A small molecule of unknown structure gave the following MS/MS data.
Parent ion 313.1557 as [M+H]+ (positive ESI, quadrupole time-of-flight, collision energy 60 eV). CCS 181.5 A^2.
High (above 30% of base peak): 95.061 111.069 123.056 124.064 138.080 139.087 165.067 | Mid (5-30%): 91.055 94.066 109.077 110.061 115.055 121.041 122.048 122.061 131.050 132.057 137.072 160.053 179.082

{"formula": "C18H20N2O3", "smiles": "c1ccc(OC)c(C2CC2C(=O)Nc2cn(C)c(=O)cc2C)c1"}
